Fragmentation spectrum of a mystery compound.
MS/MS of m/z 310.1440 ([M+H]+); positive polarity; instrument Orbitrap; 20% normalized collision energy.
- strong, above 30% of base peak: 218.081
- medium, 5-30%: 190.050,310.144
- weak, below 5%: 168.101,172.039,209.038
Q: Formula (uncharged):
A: C19H19NO3
Q: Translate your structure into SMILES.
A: CCOc1ccccc1N1C(=O)C2C3C=CC(C4CC34)C2C1=O
